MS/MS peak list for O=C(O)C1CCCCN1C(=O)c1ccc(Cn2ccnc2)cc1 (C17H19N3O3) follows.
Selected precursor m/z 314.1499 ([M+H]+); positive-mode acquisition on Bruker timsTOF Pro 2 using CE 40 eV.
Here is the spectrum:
82.065 18 C5H8N+
90.047 5 C7H6+
91.055 100 C7H7+
105.070 7
107.050 4 C7H7O+
118.042 22
128.071 30 C6H10NO2+
131.086 5
135.045 5
156.082 4 C11H10N+
172.112 10 C12H14N+
173.121 50 C12H15N+
174.127 27 C12H16N+
184.113 4 C13H14N+
185.072 6 C11H9N2O+
200.108 8 C13H14NO+
201.114 7 C13H15NO+
202.123 39 C13H16NO+
218.118 16 C13H16NO2+
246.113 6 C14H16NO3+
CCS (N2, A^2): 184.8
